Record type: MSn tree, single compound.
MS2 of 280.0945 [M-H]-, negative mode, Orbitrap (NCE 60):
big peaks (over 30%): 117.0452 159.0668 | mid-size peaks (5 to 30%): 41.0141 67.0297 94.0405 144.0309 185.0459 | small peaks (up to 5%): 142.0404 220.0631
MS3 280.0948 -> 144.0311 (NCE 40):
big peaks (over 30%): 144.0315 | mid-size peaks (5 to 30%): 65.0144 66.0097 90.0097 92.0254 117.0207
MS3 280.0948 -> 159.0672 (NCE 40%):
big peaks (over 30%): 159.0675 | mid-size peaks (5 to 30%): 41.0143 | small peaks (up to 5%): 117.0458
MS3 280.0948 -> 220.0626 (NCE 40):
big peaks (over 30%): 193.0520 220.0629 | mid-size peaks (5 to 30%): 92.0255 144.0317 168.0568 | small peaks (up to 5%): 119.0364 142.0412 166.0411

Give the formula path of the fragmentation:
C13H10N7O- -(C5H3N3O)-> C8H7N4-
C13H10N7O- -(CH4N2O)-> C12H6N5-
{"formula": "C13H11N7O", "smiles": "Nc1nccnc1C(=O)Nc1ccccc1-c1ncn[nH]1"}
